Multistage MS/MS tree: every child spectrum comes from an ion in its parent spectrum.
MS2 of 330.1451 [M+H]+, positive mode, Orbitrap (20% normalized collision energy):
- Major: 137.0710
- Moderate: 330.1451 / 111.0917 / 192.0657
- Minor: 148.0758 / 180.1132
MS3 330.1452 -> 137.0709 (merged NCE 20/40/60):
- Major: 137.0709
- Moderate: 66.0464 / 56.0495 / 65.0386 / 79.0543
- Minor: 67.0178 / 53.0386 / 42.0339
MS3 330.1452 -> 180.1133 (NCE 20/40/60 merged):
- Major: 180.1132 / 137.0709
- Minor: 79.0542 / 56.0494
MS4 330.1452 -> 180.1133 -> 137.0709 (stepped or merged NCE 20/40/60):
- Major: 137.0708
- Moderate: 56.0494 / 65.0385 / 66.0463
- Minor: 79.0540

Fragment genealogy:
C17H20N3O4+ -(C10H11NO3)-> C7H9N2O+
C17H20N3O4+ -(C8H6O3)-> C9H14N3O+ -(C2H5N)-> C7H9N2O+
formula	C17H19N3O4
smiles	c12ccccc1OCCN(C(=O)c1c(C)nn(C)c1C)C2C(=O)O
